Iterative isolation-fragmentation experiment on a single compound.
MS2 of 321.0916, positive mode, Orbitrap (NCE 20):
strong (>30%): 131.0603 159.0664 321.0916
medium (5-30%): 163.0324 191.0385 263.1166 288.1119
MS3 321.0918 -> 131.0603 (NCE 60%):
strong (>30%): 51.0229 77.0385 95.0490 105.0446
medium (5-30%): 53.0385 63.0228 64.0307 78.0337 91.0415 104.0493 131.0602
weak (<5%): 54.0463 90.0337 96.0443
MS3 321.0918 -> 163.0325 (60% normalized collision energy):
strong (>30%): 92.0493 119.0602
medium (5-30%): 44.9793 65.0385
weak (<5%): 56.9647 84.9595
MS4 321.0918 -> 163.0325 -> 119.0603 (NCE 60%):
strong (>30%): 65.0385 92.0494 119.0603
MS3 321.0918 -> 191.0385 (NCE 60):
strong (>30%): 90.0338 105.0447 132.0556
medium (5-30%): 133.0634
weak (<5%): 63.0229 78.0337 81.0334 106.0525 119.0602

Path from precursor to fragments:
C16H13N6S+ -(C8H6N4S)-> C8H7N2+
C16H13N6S+ -(C8H6N4)-> C8H7N2S+ -(CS)-> C7H7N2+
C16H13N6S+ -(C8H6N2)-> C8H7N4S+
{"adduct": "[M+H]+", "formula": "C16H12N6S", "smiles": "c1ccc2[nH]c(CSc3n[nH]c4nc5ccccc5n34)nc2c1"}
